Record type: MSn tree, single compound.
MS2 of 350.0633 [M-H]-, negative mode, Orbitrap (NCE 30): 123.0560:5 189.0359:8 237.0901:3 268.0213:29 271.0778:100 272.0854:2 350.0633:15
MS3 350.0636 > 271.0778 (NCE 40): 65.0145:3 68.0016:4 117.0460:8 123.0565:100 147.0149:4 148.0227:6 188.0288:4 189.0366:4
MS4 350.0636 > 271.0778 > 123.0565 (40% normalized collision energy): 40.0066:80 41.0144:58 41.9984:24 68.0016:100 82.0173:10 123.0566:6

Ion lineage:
C15H16N3O3S2- -(CH3O2S)-> C14H13N3OS-
1. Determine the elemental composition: C15H17N3O3S2
2. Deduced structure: c1(-c2ccc(NS(C)(=O)=O)cc2)csc(NC(=O)CCC=C)n1
